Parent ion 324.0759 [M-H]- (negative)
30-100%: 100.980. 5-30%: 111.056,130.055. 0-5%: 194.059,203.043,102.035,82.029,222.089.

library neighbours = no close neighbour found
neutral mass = 325.0829
candidate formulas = C14H16ClN3O4 (+0.7 ppm), C8H8F5N9 (+2.8 ppm), C17H18Cl2FN (+9.7 ppm); 66 CHNOPSFCl formulas within 10 ppm
formula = C14H16ClN3O4
fragments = 111.056 C5H7N2O-, 100.980 C4H2ClO-
name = 2-chloro-N-[(3S,4S)-4-[(1-ethyl-1H-pyrazol-4-yl)oxy]oxolan-3-yl]furan-3-carboxamide
smiles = CCn1cc(OC2COCC2NC(=O)c2ccoc2Cl)cn1
instrument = Bruker timsTOF Pro 2
collision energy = 40 eV
ccs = 169.2
